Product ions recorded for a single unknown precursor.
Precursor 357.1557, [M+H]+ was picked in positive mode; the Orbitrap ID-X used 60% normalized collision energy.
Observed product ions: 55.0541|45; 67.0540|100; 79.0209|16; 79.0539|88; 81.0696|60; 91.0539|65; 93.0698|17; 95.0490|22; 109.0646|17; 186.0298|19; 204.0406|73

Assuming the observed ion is [M+H]+, M is 357.1557 - 1.0073 = 356.1484 Da.
Q: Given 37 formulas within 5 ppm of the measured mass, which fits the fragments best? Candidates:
C18H20N4O4 -0.1 ppm, 97%
C16H22F2N4OS +0.5 ppm, 96%
C11H20N10O2S -2.0 ppm, 96%
C13H23F3N4O2S -2.7 ppm, 96%
C14H27F2N2O2PS -4.1 ppm, 96%
C18H20N4O4 is favoured by the fragmentation data (-0.1 ppm; RDBE 11).
Observed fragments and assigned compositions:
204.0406 C9H6N3O3+, loss of C9H15NO
91.0539 C7H7+, loss of C11H14N4O4
81.0696 C6H9+, loss of C12H12N4O4
79.0539 C6H7+, loss of C12H14N4O4
67.0540 C5H7+, loss of C13H14N4O4
Record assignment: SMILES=Cc1cc(C(=O)NC2C3CCOC3C23CCC3)nc2[nH]c(=O)[nH]c(=O)c12; formula=C18H20N4O4
